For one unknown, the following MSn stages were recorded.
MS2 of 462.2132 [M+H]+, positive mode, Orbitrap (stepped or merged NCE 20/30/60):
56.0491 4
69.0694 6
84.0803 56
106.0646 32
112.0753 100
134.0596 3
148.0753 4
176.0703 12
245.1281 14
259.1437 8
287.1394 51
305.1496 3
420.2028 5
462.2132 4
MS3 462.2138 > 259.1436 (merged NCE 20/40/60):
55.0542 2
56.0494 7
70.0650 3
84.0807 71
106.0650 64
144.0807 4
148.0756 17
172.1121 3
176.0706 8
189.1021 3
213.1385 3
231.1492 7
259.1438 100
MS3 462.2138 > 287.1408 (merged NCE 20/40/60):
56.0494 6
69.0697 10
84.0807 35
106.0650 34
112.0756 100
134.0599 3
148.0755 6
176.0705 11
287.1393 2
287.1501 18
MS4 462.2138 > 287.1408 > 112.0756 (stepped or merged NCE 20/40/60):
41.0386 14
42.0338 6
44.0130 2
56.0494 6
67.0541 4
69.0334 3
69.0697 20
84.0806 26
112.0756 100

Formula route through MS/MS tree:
C25H28N5O4+ -(C10H9N3O2)-> C15H19N2O2+
1. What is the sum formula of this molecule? C25H27N5O4
2. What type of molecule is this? Oxadiazoles
3. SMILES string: CC(=O)Nc1ccc(CC(=O)N2CCCC(c3nc(-c4ccc(NC(C)=O)cc4)no3)C2)cc1
4. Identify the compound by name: N-[4-(5-{1-[2-(4-ACETAMIDOPHENYL)ACETYL]PIPERIDIN-3-YL}-1,2,4-OXADIAZOL-3-YL)PHENYL]ACETAMIDE
